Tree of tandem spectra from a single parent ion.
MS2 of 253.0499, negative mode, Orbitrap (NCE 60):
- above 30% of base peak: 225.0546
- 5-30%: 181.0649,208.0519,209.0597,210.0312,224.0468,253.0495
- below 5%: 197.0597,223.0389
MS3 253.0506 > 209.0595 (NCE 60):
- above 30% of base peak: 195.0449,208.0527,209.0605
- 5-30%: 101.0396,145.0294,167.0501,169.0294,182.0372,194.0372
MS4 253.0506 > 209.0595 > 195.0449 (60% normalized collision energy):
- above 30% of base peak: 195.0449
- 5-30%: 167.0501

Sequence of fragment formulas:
C15H9O4- -(CO2)-> C14H9O2- -(CH2)-> C13H7O2-
Q: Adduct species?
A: [M-H]-
Q: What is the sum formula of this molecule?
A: C15H10O4
Q: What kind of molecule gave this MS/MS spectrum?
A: Anthracenes
Q: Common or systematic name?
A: Rubiadin
Q: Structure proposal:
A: Cc1c(O)cc2c(c1O)C(=O)c1ccccc1C2=O
Q: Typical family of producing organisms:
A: Rubiaceae
